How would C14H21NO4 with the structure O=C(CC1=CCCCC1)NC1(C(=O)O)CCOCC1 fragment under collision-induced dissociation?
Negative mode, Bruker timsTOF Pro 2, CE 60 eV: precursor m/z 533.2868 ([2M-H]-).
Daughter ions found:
HIGH (>30%): m/z 144.0677
MID (5-30%): m/z 138.0937 / 222.1513 / 266.1386
